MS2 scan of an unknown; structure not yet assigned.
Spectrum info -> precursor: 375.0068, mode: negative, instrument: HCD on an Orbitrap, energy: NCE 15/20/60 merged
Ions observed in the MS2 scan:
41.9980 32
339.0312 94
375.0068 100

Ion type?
[M+Cl]-
What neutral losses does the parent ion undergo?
ClH (hydrogen chloride) to 339.0312
State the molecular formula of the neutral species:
C15H14Cl2N2O3
What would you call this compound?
N-{3-[(2,5-dichlorobenzoyl)amino]propyl}-2-furamide
Putative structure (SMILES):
O=C(NCCCNC(=O)c1cc(Cl)ccc1Cl)c1ccco1
